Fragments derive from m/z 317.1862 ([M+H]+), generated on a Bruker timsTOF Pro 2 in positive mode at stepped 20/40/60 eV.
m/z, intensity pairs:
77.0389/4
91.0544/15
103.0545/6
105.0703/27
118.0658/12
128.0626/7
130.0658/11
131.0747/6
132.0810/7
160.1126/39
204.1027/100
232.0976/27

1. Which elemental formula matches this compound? C18H24N2O3
2. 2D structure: C1COC(=O)N(C(Cc2ccccc2)C(=O)NCC2CCC2)C1
3. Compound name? N-(cyclobutylmethyl)-2-(2-oxo-1,3-oxazinan-3-yl)-3-phenylpropanamide
